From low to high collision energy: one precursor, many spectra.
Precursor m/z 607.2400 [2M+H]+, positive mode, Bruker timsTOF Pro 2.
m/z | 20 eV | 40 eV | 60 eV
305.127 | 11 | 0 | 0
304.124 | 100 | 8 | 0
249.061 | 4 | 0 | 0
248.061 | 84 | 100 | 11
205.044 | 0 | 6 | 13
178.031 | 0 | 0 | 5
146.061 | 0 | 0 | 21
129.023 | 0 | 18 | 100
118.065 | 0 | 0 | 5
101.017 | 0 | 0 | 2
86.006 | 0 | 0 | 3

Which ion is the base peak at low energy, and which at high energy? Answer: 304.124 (C14H18N5OS+) and 129.023 (C3H5N4S+), respectively.
1. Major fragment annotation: 304.124 C14H18N5OS+; 248.061 C10H10N5OS+; 146.061 C9H8NO+; 129.023 C3H5N4S+
2. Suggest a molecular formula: C14H17N5OS
3. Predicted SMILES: CC(C)(C)n1nnnc1SCCOc1cccc(C#N)c1
